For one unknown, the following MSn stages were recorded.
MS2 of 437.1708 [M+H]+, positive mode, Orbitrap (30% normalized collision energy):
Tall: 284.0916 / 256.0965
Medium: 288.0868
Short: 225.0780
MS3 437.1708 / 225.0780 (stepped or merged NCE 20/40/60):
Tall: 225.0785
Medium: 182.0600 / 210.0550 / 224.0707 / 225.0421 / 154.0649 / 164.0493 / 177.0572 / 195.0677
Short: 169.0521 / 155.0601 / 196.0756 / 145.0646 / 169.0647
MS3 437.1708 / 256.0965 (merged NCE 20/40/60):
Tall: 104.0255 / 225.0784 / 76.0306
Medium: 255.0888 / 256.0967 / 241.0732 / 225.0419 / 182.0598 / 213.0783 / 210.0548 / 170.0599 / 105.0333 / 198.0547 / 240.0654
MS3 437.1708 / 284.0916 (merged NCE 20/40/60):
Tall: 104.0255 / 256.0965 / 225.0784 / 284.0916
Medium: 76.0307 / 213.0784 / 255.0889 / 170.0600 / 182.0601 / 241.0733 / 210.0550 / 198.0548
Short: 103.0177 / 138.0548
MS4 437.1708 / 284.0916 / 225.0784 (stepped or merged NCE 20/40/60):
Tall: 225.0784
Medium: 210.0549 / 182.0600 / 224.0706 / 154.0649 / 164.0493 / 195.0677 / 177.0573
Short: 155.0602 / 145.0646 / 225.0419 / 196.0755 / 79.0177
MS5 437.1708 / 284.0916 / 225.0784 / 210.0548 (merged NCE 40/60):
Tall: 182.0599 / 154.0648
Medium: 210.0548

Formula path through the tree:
C24H25N2O6+, minus C10H14NO4 gives C14H11NO2+
C24H25N2O6+, minus C9H11NO3 gives C15H14NO3+
C24H25N2O6+, minus C8H11NO2 gives C16H14NO4+, minus C2H3O2 gives C14H11NO2+, minus CH3 gives C13H8NO2+
What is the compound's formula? C24H24N2O6. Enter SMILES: COc1ccc(OC)c(NC(=O)c2ccc(C(=O)Nc3cc(OC)ccc3OC)cc2)c1. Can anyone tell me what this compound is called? N,N'-bis(2,5-dimethoxyphenyl)terephthalamide.
